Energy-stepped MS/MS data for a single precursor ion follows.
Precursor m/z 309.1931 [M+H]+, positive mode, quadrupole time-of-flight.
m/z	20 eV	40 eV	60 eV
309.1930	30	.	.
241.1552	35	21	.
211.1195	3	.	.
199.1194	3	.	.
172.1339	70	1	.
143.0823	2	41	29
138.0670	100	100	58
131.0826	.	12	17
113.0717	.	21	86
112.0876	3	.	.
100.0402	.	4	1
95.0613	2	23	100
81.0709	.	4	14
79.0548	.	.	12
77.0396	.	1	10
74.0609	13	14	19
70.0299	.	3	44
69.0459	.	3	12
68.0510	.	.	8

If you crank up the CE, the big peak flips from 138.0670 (C6H8N3O+) to 95.0613 (C5H7N2+).
{"formula": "C15H24N4O3", "smiles": "O=C(NCCn1cccn1)N1CCOC2(CCOCC2)CC1"}
